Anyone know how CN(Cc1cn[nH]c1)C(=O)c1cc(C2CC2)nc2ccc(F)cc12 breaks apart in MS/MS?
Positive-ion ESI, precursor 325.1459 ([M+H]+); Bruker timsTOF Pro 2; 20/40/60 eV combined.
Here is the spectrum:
146.0407 : 10,
160.0565 : 12,
172.0567 : 4,
185.0640 : 5,
186.0721 : 12,
187.0794 : 17,
188.0877 : 39,
201.0751 : 5,
204.0818 : 9,
217.1135 : 4,
245.1091 : 50,
325.1469 : 100
CCS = 177.1
